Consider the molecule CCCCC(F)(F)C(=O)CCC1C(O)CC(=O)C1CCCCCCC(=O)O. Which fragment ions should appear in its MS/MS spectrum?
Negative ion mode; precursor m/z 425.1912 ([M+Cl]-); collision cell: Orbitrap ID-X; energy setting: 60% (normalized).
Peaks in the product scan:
mz,intensity
57.0340,10
83.0495,18
109.0651,30
113.0963,25
129.0713,16
143.0491,9
161.0961,18
163.1116,21
177.1271,11
189.1274,10
202.0985,23
209.1170,100
